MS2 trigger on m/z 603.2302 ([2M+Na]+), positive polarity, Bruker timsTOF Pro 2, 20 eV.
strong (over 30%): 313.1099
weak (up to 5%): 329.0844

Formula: C14H18N4OS
